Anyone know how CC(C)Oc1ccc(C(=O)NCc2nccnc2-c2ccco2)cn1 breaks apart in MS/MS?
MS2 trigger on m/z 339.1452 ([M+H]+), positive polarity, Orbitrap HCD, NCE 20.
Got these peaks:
>30%: 122.0235 [C6H4NO2+]; 159.0551 [C9H7N2O+]; 164.0705 [C9H10NO2+]; 176.0818 [C9H10N3O+]; 297.0983 [C15H13N4O3+]
5-30%: 98.0963
